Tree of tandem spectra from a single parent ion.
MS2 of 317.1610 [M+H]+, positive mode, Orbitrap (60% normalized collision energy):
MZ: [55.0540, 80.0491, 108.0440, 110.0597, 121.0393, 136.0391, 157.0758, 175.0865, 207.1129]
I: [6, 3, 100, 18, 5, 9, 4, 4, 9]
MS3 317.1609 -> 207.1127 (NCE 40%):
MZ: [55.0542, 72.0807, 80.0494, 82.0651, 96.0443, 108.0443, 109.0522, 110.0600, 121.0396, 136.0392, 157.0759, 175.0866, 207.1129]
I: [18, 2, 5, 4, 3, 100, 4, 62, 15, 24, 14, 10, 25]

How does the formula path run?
C16H21N4O3+ -(C5H6N2O)-> C11H15N2O2+
Question: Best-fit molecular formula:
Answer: C16H20N4O3
Question: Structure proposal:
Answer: CC(C)C(NC(=O)c1cccc(=O)n1C)c1nc(C2CC2)no1
